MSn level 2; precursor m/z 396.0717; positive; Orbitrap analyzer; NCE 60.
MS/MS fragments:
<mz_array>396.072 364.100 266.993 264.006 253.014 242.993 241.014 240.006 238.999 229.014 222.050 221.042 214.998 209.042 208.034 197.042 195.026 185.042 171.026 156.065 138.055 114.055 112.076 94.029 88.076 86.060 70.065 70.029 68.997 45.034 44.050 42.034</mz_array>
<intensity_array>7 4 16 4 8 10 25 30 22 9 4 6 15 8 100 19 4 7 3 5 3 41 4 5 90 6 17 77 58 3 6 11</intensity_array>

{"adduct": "[M+H]+", "formula": "C21H17NO3S2", "groups": "aniline nitrogen, benzene ring, morpholine", "smiles": "O=c1cc(-c2cccc3c2Sc2ccccc2S3)oc(N2CCOCC2)c1"}
